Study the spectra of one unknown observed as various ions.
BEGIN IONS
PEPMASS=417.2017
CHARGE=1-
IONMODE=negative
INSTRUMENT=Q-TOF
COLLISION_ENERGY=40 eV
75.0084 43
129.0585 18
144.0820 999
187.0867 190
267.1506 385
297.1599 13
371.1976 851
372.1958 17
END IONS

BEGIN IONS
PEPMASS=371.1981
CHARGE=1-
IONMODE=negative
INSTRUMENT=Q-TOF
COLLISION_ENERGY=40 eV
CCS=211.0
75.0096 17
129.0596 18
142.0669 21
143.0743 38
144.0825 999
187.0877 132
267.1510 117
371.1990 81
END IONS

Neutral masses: 372.2035 from 417.2017 as [M+HCOO]-; 372.2054 from 371.1981 as [M-H]-.
{"formula": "C21H28N2O4", "fragments": "from the [M+HCOO]- precursor, 371.1976 C21H27N2O4-, 267.1506 C17H19N2O-, 187.0867 C11H11N2O-, 144.0820 C10H10N-, 75.0084 C2H3O3-", "smiles": "[nH]1c(C(=O)NC2CCC(OCC(=O)OCC)CC2)cc2c(C)c(C)ccc12"}
